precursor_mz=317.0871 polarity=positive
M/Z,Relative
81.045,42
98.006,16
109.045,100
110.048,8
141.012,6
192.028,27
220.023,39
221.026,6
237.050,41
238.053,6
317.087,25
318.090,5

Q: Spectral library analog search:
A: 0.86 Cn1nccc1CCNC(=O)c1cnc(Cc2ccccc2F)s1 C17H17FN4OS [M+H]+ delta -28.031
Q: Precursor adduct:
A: [M+H]+
Q: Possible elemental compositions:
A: C15H13FN4OS (+1.3 ppm), C12H11F3N4O3 (+4.7 ppm), C8H18Cl2N6O3 (-6.1 ppm); 65 CHNOPSFCl formulas within 10 ppm
Q: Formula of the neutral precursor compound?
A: C15H13FN4OS
Q: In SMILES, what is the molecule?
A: Fc1ccc(Cc2ncc(C(=O)NCc3cc[nH]n3)s2)cc1
Q: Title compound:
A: 2-[(4-fluorophenyl)methyl]-N-[(1H-pyrazol-3-yl)methyl]-1,3-thiazole-5-carboxamide
Q: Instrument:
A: Bruker timsTOF Pro 2
Q: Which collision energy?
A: 20/40/60 eV combined
Q: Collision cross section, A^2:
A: 179.3
